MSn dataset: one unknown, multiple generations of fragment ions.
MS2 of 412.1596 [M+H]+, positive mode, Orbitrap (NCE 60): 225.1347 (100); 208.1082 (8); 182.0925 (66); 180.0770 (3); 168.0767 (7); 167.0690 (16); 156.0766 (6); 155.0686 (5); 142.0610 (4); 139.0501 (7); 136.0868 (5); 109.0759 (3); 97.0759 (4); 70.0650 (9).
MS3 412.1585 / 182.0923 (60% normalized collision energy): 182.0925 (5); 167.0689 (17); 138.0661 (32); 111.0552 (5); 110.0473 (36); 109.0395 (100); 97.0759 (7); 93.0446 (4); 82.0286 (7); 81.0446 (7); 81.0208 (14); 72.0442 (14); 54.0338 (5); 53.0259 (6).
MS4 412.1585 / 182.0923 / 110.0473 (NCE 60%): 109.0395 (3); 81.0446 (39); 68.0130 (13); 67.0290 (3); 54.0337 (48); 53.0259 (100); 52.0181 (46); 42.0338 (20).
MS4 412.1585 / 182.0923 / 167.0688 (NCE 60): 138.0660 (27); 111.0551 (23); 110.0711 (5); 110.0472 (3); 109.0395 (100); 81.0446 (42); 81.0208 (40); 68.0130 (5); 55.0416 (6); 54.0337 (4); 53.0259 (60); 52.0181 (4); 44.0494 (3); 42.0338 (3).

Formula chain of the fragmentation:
C18H21F3N5O3+, minus C10H9F3N2O gives C8H12N3O2+, minus C3H6NO gives C5H6N2O+
C18H21F3N5O3+, minus C10H9F3N2O gives C8H12N3O2+, minus CH3 gives C7H9N3O2+
FORMULA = C18H20F3N5O3
SMILES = COc1cc(N2CCN(C(=O)Nc3cccc(C(F)(F)F)c3)CC2)nc(OC)n1
